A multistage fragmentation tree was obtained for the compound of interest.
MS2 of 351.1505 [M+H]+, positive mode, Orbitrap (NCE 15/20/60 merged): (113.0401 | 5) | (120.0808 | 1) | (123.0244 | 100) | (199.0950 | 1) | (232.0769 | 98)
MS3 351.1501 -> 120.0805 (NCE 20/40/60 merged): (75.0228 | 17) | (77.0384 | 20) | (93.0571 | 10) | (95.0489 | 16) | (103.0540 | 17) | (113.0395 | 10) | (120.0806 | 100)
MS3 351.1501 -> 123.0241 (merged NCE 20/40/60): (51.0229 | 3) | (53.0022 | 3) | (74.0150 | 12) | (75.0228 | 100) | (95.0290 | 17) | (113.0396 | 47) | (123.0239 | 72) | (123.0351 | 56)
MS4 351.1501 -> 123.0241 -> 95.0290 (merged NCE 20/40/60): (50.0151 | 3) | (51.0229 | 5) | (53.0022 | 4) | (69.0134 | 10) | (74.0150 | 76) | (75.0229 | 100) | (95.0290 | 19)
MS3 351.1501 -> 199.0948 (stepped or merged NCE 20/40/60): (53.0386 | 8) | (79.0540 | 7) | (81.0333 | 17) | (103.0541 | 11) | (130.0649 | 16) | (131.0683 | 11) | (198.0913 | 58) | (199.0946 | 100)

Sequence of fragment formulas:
C21H20FN2O2+ -(C13H10FNO2)-> C8H10N+
C21H20FN2O2+ -(C14H16N2O)-> C7H4FO+ -(CO)-> C6H4F+
Write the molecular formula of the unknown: C21H19FN2O2
Connectivity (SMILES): O=C(NCC(c1ccco1)N1CCc2ccccc21)c1cccc(F)c1
